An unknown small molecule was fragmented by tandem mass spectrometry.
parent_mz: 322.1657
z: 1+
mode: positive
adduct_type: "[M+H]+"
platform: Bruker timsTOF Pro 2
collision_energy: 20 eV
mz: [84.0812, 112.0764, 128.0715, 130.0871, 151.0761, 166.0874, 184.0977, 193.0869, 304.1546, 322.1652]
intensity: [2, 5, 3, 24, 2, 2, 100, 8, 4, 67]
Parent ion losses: H2O (water) to 304.1546. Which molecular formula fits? C17H23NO5. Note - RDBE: 7. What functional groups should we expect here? carboxylic acid; amide; methoxy; benzene ring; piperidine. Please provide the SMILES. COc1cc(C)ccc1OCCC(=O)N1CCCC(C(=O)O)C1. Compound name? 1-[3-(2-methoxy-4-methylphenoxy)propanoyl]piperidine-3-carboxylic acid.
